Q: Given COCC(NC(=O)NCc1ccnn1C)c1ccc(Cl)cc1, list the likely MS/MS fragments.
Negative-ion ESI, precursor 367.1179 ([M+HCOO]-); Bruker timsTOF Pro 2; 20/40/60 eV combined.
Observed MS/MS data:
321.1119 100 C15H18ClN4O2-
289.0866 26 C14H14ClN4O-
178.0062 4 C9H5ClNO-
152.0829 13 C7H10N3O-
152.0270 68 C8H7ClN-
136.0514 3 C6H6N3O-
111.0001 29 C6H4Cl-
108.0556 3 C5H6N3-
81.0448 2 C4H5N2-
CCS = 203.5
